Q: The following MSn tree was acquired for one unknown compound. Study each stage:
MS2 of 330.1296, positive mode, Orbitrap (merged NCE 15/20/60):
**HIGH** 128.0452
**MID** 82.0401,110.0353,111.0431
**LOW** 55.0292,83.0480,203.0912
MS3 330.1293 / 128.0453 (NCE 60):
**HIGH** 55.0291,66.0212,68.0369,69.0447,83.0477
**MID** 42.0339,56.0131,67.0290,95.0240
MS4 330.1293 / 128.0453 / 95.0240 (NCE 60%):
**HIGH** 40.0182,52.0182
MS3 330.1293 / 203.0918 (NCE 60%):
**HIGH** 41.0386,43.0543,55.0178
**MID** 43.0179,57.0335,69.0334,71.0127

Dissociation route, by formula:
C13H20N3O7+, minus C9H14O5 gives C4H6N3O2+, minus H3NO gives C4H3N2O+
C13H20N3O7+, minus C4H5N3O2 gives C9H15O5+
adduct	[M+H]+
formula	C13H19N3O7
class	Nucleosides, nucleotides, and analogues > Pyrimidine nucleosides
smiles	CC(C)C(=O)OCC1OC(n2ccc(NO)nc2=O)C(O)C1O
